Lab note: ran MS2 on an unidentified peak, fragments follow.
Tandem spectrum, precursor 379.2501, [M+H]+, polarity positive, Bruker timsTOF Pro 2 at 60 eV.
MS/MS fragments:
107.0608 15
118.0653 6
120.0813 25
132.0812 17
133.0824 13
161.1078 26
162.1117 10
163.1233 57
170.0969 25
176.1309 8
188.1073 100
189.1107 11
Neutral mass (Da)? 378.2420
State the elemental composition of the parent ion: C23H31N4O+
Which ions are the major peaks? 188.1073 C12H14NO+; 170.0969 C12H12N+; 163.1233 C10H15N2+; 161.1078 C10H13N2+; 120.0813 C8H10N+
Suggest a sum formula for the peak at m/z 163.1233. C10H15N2+
The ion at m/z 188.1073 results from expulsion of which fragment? C11H17N3
Candidate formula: C23H30N4O
Ring/double-bond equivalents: 11
Candidate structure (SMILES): CC(NCc1ccnc(N2CCCCC2)c1)c1ccc(N2CCCC2=O)cc1
What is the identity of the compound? 1-{4-[1-({[2-(piperidin-1-yl)pyridin-4-yl]methyl}amino)ethyl]phenyl}pyrrolidin-2-one
